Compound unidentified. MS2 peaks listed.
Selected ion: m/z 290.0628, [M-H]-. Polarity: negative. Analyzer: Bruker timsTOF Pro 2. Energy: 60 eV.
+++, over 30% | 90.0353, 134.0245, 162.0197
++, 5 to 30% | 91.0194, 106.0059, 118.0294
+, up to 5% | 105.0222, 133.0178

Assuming [M-H]-, what neutral mass results? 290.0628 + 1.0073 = 291.0701 Da.
Entry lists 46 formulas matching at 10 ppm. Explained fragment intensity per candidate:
C10H12ClF2N5O +0.8 ppm, 100%
C15H11F2NO3 -2.1 ppm, 100%
C8H8F3N7O2 +3.2 ppm, 100%
C10H9N7O4 -5.2 ppm, 100%
C12H12F3NO4 -6.1 ppm, 100%
Tie-break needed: C15H11F2NO3 = C10H9N7O4 on fragment coverage. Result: C15H11F2NO3 (-2.1 ppm, RDBE 10).
Candidate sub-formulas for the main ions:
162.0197 C8H4NO3-, loss of C7H6F2
134.0245 C7H4NO2-, loss of C8H6F2O
118.0294 C7H4NO-, loss of C8H6F2O2
106.0059 C6H2O2-, loss of C9H8F2NO
91.0194 C6H3O-, loss of C9H7F2NO2
90.0353 C6H4N-, loss of C9H6F2O3
This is 5-[(3,4-difluorophenyl)methoxy]-3,4-dihydro-2H-1,4-benzoxazin-3-one (C15H11F2NO3): O=C1COc2cccc(OCc3ccc(F)c(F)c3)c2N1
